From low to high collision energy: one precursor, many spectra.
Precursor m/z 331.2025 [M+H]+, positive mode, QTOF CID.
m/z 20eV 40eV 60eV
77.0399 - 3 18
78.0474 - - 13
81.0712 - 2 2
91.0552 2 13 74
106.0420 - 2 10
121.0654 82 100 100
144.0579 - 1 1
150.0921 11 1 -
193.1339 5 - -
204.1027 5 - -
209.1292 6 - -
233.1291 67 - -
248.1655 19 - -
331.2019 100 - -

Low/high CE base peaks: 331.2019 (C19H27N2O3+) / 121.0654 (C8H9O+).
Major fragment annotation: 248.1655 C15H22NO2+; 233.1291 C13H17N2O2+; 150.0921 C9H12NO+; 121.0654 C8H9O+; 91.0552 C7H7+; 78.0474 C6H6+; 77.0399 C6H5+. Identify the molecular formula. C19H26N2O3. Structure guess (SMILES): C#CCNC(=O)CN(Cc1cccc(OC)c1)C1CCC(O)CC1.
